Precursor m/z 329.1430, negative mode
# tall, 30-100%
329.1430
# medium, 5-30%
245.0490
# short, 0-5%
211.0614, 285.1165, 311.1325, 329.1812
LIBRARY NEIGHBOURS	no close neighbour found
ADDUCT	[M-H]-
CANDIDATE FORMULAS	C14H28F2O2S2 (+1.2 ppm), C17H22N4OS (-3.5 ppm), C17H27FOS2 (+4.7 ppm); 24 CHNOPSFCl formulas within 5 ppm
FORMULA	C17H22N4OS
SMILES	CCCCCCSc1nnc2c(n1)OC(C)Nc1ccccc1-2
INSTRUMENT	Orbitrap ID-X
COLLISION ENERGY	NCE 20%
